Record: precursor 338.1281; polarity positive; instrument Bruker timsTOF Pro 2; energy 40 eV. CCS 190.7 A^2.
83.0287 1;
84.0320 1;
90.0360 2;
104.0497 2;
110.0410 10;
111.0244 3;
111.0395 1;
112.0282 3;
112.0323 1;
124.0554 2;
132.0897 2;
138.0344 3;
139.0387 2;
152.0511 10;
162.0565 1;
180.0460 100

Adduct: [M+Na]+
Formula: C17H18FN3O2
Fragments: 180.0460 C9H7FNO2+, 152.0511 C8H7FNO+, 111.0244 C6H4FO+, 110.0410 C6H5FN+
Smiles: O=C(NC1CCOc2c(F)cccc21)c1cc2n(n1)CCCC2
